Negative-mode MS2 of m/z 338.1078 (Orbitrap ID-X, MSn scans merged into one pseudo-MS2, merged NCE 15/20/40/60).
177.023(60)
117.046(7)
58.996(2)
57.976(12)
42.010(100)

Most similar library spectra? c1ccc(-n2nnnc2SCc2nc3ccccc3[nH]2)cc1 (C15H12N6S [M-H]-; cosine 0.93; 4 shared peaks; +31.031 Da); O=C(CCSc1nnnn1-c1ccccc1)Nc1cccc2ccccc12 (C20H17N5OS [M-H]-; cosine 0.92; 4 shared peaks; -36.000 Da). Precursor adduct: [M-H]-. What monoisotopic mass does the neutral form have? 339.1154. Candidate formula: C17H17N5OS. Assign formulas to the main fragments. 177.023 C7H5N4S-. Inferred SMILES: Cc1cccc(NC(=O)CCSc2nnnn2-c2ccccc2)c1.
